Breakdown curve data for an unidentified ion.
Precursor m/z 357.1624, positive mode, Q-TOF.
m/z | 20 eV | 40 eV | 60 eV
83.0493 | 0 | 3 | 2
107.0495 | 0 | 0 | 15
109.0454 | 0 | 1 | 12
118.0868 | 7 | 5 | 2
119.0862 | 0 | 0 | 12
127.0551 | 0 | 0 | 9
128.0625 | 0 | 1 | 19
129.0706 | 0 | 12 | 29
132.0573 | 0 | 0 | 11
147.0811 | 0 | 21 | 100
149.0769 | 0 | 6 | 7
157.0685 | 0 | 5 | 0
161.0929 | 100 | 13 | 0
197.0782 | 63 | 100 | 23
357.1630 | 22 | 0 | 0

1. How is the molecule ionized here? [M+H]+
2. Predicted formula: C17H22F2N2O4
3. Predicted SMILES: O=C(NCC1(CO)COC1)NC1CCCc2cc(OC(F)F)ccc21
